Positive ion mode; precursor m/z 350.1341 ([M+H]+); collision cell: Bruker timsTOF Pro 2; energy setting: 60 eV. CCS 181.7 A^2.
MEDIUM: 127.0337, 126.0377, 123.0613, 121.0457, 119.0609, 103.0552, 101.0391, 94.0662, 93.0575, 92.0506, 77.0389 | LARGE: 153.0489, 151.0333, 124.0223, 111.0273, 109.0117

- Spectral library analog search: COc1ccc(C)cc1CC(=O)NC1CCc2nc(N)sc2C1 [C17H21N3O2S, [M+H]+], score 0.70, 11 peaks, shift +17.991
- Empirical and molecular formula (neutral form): C17H20FN3O2S
- Note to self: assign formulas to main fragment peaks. 126.0377 C6H8NS+, 123.0613 C8H8F+, 121.0457 C8H6F+, 101.0391 C8H5+, 77.0389 C6H5+
- Which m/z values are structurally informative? 77.0389 = phenyl
- Structure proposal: COC(C)(C(=O)NC1CCc2nc(N)sc2C1)c1ccccc1F
